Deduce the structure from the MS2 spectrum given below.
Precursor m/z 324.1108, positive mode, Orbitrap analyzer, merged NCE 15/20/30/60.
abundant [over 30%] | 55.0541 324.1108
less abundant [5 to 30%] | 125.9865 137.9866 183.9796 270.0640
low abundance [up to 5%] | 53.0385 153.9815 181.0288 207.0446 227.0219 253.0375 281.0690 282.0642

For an [M+H]+ ion, the uncharged species has mass 324.1108 - 1.0073 = 323.1035 Da.
Mass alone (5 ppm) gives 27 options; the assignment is C15H18ClN3O3, error -0.5 ppm, RDBE 8.
Fragments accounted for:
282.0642 C12H13ClN3O3+, loss of C3H6
270.0640 C11H13ClN3O3+, loss of C4H6
183.9796 C7H3ClNO3+, loss of C8H16N2
137.9866 C7H3ClO+, loss of C8H16N3O2
55.0541 C4H7+, loss of C11H12ClN3O3
Structural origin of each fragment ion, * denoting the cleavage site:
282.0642 *CN1CCN(C(=O)c2ccc([N+](=O)[O-])cc2Cl)CC1
270.0640 *N1CCN(C(=O)c2ccc([N+](=O)[O-])cc2Cl)CC1
183.9796 *C(=O)c1ccc([N+](=O)[O-])cc1Cl
137.9866 *C(=O)c1ccc(*)cc1Cl
ID: O=C(c1ccc([N+](=O)[O-])cc1Cl)N1CCN(CC2CC2)CC1  FORMULA: C15H18ClN3O3
